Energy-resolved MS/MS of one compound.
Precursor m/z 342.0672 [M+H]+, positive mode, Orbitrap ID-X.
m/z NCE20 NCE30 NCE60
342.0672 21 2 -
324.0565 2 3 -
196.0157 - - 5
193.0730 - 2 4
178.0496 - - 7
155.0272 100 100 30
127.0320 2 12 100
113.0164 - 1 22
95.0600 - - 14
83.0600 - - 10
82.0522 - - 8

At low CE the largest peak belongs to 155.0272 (C6H7N2OS+); by high CE, 127.0320 (C5H7N2S+) is largest.
1. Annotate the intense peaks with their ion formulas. 155.0272 C6H7N2OS+; 127.0320 C5H7N2S+; 113.0164 C4H5N2S+
2. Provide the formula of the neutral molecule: C14H16ClN3O3S
3. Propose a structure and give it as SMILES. COc1cc(OC)c(NC(=O)CSc2nccn2C)cc1Cl
4. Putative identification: N-(5-chloro-2,4-dimethoxyphenyl)-2-[(1-methyl-1H-imidazol-2-yl)sulfanyl]acetamide
